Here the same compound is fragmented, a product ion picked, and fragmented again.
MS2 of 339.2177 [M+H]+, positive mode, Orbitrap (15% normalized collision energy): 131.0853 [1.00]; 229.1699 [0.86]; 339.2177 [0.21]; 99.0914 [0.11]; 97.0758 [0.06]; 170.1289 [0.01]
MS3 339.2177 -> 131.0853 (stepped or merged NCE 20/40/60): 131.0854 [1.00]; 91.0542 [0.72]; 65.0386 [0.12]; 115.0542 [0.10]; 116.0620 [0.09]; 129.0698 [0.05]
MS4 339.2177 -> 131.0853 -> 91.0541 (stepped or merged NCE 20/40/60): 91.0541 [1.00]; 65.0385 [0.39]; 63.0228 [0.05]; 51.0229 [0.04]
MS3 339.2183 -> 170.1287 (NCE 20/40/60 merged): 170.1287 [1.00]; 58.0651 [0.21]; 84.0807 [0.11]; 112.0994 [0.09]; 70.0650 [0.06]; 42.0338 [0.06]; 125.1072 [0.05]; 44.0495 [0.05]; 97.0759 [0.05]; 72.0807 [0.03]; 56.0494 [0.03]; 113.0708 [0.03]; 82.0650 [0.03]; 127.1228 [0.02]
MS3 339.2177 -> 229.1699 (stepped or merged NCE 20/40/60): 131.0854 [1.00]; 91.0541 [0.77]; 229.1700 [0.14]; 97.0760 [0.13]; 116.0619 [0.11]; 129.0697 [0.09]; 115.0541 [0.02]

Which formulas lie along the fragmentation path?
C20H27N4O+ -(C10H16N4O)-> C10H11+ -(C3H4)-> C7H7+
C20H27N4O+ -(C5H6N2O)-> C15H21N2+
Question: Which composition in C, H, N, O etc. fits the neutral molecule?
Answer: C20H26N4O
Question: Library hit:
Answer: 2-(3-cyclopropyl-1,2,4-oxadiazol-5-yl)-1-methyl-4-(2-methyl-3-phenylprop-2-en-1-yl)piperazine
Question: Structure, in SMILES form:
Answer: CC(=Cc1ccccc1)CN1CCN(C)C(c2nc(C3CC3)no2)C1
